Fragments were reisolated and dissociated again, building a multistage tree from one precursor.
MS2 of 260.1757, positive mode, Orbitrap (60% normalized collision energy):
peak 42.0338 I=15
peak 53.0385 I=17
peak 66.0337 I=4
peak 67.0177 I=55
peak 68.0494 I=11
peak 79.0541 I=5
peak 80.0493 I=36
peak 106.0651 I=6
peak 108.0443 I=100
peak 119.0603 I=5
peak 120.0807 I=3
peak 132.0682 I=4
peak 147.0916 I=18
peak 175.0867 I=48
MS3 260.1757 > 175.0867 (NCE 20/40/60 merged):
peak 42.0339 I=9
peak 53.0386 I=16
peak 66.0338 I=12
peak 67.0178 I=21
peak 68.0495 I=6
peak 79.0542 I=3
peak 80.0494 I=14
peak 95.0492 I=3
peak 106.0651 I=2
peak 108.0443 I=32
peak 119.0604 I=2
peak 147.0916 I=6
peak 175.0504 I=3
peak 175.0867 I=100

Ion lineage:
C15H22N3O+ -(C5H11N)-> C10H11N2O+
adduct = [M+H]+
formula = C15H21N3O
smiles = Cc1nc(C2CC2)nc(C)c1C(=O)NCC1CCC1
